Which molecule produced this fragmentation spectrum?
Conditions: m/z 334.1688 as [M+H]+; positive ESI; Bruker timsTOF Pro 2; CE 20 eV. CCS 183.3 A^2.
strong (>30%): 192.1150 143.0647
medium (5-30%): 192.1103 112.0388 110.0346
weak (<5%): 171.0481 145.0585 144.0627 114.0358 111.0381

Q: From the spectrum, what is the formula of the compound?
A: C16H23N5OS
Q: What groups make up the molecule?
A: urea; pyrazole; thiazole
Q: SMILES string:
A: Cc1cnc(CCNC(=O)Nc2ccnn2C2CCCCC2)s1
